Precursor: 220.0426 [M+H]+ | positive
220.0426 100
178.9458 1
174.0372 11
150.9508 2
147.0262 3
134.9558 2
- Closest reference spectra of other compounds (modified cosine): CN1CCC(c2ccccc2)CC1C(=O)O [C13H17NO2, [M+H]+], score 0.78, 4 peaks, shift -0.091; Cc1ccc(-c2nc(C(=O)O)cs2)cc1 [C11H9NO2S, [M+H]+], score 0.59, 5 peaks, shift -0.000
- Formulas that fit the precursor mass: C11H9NO2S (-0.3 ppm), C5H8F3NO5 (-0.6 ppm), C9H3F2N5 (-1.5 ppm), C6H12F3NS2 (-4.6 ppm), C8H7F2NO4 (+4.6 ppm); 6 CHNOPSFCl formulas within 5 ppm
- Based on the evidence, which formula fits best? C11H9NO2S
- Annotate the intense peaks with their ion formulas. 174.0372 C10H8NS+
- Neutral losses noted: CH2O2 (formic acid (or H2O + CO)) to 174.0372
- Give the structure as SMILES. O=C(O)Cc1scnc1-c1ccccc1
- MS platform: Orbitrap ID-X
- Energy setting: NCE 20
